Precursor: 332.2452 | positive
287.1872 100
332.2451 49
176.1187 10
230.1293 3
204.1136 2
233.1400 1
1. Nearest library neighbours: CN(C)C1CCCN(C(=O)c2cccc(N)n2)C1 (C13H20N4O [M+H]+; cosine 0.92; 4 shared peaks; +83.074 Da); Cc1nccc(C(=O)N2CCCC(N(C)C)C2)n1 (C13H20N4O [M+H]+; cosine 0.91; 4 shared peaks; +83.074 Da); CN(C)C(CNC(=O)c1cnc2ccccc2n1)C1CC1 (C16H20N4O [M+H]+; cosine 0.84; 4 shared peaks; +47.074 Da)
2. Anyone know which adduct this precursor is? [M+H]+
3. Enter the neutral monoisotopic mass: 331.2372
4. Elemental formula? C18H29N5O
5. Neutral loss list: C2H7N (dimethylamine or ethylamine) to 287.1872
6. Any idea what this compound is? N-[2-cyclopropyl-2-(dimethylamino)ethyl]-6-(4-methylpiperazin-1-yl)pyridine-2-carboxamide
7. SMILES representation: C(NC(=O)c1cccc(N2CCN(C)CC2)n1)C(C1CC1)N(C)C
8. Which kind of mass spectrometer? Bruker timsTOF Pro 2
9. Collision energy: 20 eV
10. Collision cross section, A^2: 189.6
